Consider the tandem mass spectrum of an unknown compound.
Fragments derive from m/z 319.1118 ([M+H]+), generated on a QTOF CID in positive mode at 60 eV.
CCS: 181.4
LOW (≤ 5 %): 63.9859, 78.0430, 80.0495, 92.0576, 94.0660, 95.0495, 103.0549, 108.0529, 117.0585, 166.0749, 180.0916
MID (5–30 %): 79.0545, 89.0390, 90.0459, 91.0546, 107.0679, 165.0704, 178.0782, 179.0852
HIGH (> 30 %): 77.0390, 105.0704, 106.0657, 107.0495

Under [M+H]+, neutral M equals 319.1118 - 1.0073 = 318.1045 Da.
Considering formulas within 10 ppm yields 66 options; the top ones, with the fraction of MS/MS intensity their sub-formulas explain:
C11H13F3N6O2 -2.2 ppm, 100%
C16H18N2O3S +2.2 ppm, 98%
C12H17F2N4O2P -3.8 ppm, 99%
C10H19N6O2PS +5.5 ppm, 100%
Both C16H18N2O3S and C11H13F3N6O2 account for the product ions equally. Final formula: C16H18N2O3S (+2.2 ppm, RDBE 9).
Formulas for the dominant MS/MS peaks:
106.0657 C7H8N+, loss of C9H11NO3S
105.0704 C8H9+, loss of C8H10N2O3S
103.0549 C8H7+, loss of C8H12N2O3S
91.0546 C7H7+, loss of C9H12N2O3S; benzyl/tropylium
90.0459 C7H6+, loss of C9H13N2O3S
89.0390 C7H5+, loss of C9H14N2O3S
79.0545 C6H7+, loss of C10H12N2O3S
77.0390 C6H5+, loss of C10H14N2O3S; phenyl
On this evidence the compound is 2-(2-methylphenyl)-N-[(4-sulfamoylphenyl)methyl]acetamide (C16H18N2O3S), SMILES Cc1ccccc1CC(=O)NCc1ccc(S(N)(=O)=O)cc1.
